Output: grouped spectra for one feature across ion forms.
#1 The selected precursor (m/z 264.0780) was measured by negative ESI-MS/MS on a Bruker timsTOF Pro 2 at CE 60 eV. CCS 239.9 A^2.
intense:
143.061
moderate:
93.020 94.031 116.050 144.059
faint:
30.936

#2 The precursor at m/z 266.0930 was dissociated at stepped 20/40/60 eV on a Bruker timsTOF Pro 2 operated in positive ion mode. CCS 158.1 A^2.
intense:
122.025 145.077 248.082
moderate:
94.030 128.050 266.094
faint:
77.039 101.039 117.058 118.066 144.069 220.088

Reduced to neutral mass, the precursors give 265.0853 from 264.0780 as [M-H]-; 265.0857 from 266.0930 as [M+H]+.
{"formula": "C15H11N3O2", "fragments": "from the [M+H]+ precursor, 248.082 C15H10N3O+; 145.077 C9H9N2+; 128.050 C9H6N+; 122.025 C6H4NO2+; 94.030 C5H4NO+", "smiles": "O=C(Nc1cccc2cccnc12)c1ccc(=O)[nH]c1", "name": "6-oxo-N-(quinolin-8-yl)-1,6-dihydropyridine-3-carboxamide"}
